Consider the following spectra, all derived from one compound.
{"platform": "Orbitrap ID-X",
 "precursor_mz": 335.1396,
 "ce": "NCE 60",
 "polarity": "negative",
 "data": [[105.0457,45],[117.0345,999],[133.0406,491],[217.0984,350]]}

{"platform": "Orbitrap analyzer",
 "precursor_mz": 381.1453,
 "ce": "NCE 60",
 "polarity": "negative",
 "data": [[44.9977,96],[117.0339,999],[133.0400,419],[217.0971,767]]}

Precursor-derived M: 336.1469 from 335.1396 as [M-H]-; 336.1471 from 381.1453 as [M+HCOO]-.
{"formula": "C20H20N2O3", "fragments": "from the [M-H]- precursor, 217.0984 C12H13N2O2-, 133.0406 C7H5N2O-, 117.0345 C8H5O-, 105.0457 C6H5N2-", "smiles": "CC(C)CC(=O)Nc1ccc(NC(=O)c2cc3ccccc3o2)cc1", "name": "N-{4-[(3-methylbutanoyl)amino]phenyl}-1-benzofuran-2-carboxamide"}
